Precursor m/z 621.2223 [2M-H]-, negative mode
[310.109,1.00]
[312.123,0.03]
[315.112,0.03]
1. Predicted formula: C18H17NO4
2. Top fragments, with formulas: 310.109 C18H16NO4-
3. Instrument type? Bruker timsTOF Pro 2
4. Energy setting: 20/40/60 eV combined
5. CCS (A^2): 249.1
